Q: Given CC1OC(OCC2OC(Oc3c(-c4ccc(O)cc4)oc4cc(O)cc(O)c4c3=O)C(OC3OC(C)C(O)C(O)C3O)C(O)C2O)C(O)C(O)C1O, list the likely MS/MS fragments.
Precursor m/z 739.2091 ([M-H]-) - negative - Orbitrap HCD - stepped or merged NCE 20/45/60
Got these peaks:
strong: [255.0289	284.0323]
medium: [227.0341	285.0402]
weak: [151.0027	229.0502	256.0371	257.0437]
